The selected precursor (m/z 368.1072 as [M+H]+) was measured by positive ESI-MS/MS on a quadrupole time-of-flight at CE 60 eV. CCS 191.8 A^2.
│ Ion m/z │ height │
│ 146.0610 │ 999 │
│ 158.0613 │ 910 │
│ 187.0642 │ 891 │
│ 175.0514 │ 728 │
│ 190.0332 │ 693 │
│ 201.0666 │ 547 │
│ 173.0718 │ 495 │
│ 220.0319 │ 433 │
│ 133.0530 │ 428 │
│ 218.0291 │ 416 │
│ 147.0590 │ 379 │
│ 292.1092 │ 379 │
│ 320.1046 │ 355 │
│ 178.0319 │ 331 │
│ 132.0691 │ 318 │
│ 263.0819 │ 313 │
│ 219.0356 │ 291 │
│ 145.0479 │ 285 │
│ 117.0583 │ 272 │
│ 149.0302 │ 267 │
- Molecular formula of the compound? C19H17N3O3S
- Moieties: lactam, methoxy, aniline nitrogen, benzene ring, thiazole
- Molecular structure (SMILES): COc1ccccc1Nc1nc(-c2ccc3c(c2)NC(=O)CO3)c(C)s1
